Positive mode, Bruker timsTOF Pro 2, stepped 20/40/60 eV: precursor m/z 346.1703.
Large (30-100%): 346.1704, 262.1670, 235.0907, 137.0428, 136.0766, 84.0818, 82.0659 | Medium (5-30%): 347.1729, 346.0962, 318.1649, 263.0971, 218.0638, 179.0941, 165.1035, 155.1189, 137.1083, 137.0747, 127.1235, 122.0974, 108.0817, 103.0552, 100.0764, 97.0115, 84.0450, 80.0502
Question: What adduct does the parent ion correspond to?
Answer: [M+H]+
Question: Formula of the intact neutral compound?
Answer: C17H23N5OS
Question: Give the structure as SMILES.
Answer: Cc1c(C(=O)N2CCCC2c2cccs2)nnn1C1CCNCC1
Question: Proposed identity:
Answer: 4-{5-methyl-4-[2-(thiophen-2-yl)pyrrolidine-1-carbonyl]-1H-1,2,3-triazol-1-yl}piperidine
